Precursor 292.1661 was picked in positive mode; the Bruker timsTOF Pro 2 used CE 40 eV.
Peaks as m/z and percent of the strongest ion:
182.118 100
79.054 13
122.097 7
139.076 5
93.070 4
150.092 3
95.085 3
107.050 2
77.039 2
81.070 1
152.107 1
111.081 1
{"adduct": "[M+H]+", "neutral_mass": "291.1583", "precursor_ion": "C15H22N3O3+", "formula": "C15H21N3O3", "rdbe": "7", "name": "methyl 2-[(3-cyclopropyl-1,2,4-oxadiazol-5-yl)methyl]-octahydrocyclopenta[c]pyrrole-3a-carboxylate", "smiles": "COC(=O)C12CCCC1CN(Cc1nc(C3CC3)no1)C2"}
